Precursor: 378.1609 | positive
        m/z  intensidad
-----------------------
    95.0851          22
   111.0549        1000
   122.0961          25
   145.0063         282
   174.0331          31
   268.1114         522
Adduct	[M+H]+
Formula	C17H23N5O3S
Fragments	268.1114 C12H18N3O2S+, 174.0331 C5H8N3O2S+, 145.0063 C4H5N2O2S+, 111.0549 C5H7N2O+
Groups	sulfonamide; pyrrolidine; pyrazole; pyrimidine
Smiles	Cc1ccnc(OCC23CCCC2CN(S(=O)(=O)c2cnn(C)c2)C3)n1
Instrument	Orbitrap ID-X
Collision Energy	NCE 30%
